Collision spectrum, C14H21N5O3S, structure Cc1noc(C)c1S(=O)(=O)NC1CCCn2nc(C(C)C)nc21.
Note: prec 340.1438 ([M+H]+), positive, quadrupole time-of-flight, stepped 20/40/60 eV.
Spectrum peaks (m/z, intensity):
ProductMz	68.0499	70.0656	95.0608	97.0764	117.9962	122.0718	164.1187	340.1446
Abund	12	3	3	7	2	6	90	100
CCS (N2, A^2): 178.1
